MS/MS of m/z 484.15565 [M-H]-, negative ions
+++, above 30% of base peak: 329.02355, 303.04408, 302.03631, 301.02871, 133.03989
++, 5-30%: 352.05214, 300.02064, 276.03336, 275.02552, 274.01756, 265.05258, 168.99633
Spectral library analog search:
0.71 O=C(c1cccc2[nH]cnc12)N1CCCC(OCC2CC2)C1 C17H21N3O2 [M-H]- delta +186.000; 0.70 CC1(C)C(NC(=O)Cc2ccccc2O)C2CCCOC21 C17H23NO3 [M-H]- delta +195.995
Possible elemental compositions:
C24H25ClFN5O3 (-0.1 ppm), C18H33Cl2N5O4S (-0.2 ppm), C14H32ClN3O13 (+1.2 ppm), C26H24N5O3P (+2.6 ppm), C15H27N5O13 (+4.9 ppm); 156 CHNOPSFCl formulas within 5 ppm
Best-fit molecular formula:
C24H25ClFN5O3
Note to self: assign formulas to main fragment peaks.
265.05258 C14H6FN4O-
What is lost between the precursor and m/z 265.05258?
C10H18ClNO2
Compound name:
Afatinib
Annotated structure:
CN(C)CC=CC(=O)Nc1cc2c(Nc3ccc(F)c(Cl)c3)ncnc2cc1OC1CCOC1
MS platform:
Orbitrap ID-X
Which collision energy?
NCE 60
